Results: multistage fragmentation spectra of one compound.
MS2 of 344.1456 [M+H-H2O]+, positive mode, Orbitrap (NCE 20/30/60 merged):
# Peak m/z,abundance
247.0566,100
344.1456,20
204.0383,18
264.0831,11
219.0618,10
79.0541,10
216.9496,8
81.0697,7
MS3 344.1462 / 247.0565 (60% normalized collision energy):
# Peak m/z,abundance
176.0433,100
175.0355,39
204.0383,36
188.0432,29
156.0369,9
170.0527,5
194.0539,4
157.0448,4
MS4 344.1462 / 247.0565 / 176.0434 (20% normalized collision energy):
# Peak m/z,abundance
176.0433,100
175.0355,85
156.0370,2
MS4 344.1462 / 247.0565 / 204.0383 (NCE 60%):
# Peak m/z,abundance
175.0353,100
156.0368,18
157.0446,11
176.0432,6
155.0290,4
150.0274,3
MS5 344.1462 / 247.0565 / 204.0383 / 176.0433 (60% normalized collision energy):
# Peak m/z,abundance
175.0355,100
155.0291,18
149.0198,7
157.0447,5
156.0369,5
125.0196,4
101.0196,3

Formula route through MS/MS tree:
C20H20F2NO2+, minus C6H11N gives C14H9F2O2+, minus C3H3O2 gives C11H6F2+
C20H20F2NO2+, minus C6H11N gives C14H9F2O2+, minus C2H3O gives C12H6F2O+, minus CO gives C11H6F2+
Formula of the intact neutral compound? C20H21F2NO3
Connectivity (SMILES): COc1ccc(-c2ccc(C(=O)NCCC3(O)CCC3)c(F)c2)c(F)c1
Molecule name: 2',3-difluoro-N-[2-(1-hydroxycyclobutyl)ethyl]-4'-methoxy-[1,1'-biphenyl]-4-carboxamide
